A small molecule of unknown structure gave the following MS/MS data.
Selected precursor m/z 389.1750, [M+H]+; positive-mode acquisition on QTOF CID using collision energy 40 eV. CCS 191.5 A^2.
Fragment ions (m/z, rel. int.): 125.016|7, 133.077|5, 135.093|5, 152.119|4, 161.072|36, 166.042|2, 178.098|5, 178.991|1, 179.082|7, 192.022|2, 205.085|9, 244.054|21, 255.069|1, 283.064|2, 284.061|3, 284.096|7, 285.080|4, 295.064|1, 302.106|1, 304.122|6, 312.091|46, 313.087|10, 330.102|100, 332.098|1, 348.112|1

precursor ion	C20H26ClN4O2+
fragments	330.102 C17H17ClN3O2+; 313.087 C16H14ClN4O+; 312.091 C17H15ClN3O+; 284.096 C16H15ClN3+; 125.016 C7H6Cl+
formula	C20H25ClN4O2
groups	amide, benzene ring, pyrazole, aryl chloride
smiles	CC(C)NC(=O)c1cnn2c1CC(CNC(=O)Cc1cccc(Cl)c1)CC2
